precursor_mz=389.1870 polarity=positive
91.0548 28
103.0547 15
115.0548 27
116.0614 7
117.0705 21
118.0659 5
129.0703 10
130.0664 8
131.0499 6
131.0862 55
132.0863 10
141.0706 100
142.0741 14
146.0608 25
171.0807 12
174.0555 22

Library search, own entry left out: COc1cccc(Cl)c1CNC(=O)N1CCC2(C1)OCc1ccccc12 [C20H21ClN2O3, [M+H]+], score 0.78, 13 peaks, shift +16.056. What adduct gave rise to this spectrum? [M+H]+. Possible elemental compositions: C21H25FN2O4 (-0.3 ppm), C14H25FN8O2S (-2.1 ppm), C24H24N2O3 (+2.7 ppm), C14H30FN2O7P (+5.8 ppm), C12H21F5N8O (+10.0 ppm); 94 CHNOPSFCl formulas within 10 ppm. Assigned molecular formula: C24H24N2O3. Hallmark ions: 91.0548 = benzyl/tropylium. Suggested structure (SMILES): COc1ccc2ccccc2c1CNC(=O)N1CCC2(C1)OCc1ccccc12. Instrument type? Bruker timsTOF Pro 2. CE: 60 eV. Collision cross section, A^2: 197.9.
